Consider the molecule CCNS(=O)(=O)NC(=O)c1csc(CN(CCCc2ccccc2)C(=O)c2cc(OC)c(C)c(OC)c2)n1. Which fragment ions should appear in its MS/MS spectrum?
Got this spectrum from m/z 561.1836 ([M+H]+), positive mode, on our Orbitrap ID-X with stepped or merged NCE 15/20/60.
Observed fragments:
over 30%: 179.0706. 5 to 30%: 91.0540,109.0647,123.0803,136.0517,169.0860. up to 5%: 93.0697,454.1829.
